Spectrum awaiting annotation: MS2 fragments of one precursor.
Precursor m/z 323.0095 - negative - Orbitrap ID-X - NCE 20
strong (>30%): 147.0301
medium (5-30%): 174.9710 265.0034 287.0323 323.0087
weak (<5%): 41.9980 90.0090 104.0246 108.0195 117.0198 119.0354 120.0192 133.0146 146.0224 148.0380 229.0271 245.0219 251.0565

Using [M-H]-, the arithmetic 323.0095 + 1.0073 gives 324.0168 Da for M.
My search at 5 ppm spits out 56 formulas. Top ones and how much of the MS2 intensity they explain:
C7H4F4N8OS +0.9 ppm, 91%
C12H18ClO2PS2 -2.0 ppm, 92%
C12H10ClN4O3P -3.5 ppm, 100%
C13H10Cl2N4O2 -4.0 ppm, 100%
Candidate C13H10Cl2N4O2 preferred (-4.0 ppm, RDBE 10); candidates such as C12H10ClN4O3P achieve the same coverage only with more heteroatom kinds.
Annotated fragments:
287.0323 C13H8ClN4O2-, loss of hydrogen chloride (ClH)
265.0034 C11H7Cl2N4-, loss of C2H2O2
147.0301 C6H3N4O-, loss of C7H6Cl2O
The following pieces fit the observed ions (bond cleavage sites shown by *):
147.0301 *CC(=O)Nc1[nH]ncc1C#N
These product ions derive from Cc1cc(Cl)cc(Cl)c1OCC(=O)Nc1[nH]ncc1C#N, molecular formula C13H10Cl2N4O2.
Isomers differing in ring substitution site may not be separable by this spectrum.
